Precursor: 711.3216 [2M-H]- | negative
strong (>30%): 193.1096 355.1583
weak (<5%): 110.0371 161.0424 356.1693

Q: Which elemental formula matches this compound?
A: C19H21FN4O2
Q: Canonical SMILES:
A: NC(=O)c1cn[nH]c1C1CCCCN1C(=O)CC=Cc1cccc(F)c1
Q: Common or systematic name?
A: 5-{1-[4-(3-fluorophenyl)but-3-enoyl]piperidin-2-yl}-1H-pyrazole-4-carboxamide
Q: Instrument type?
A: Bruker timsTOF Pro 2
Q: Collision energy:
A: 20/40/60 eV combined
Q: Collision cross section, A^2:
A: 259.4
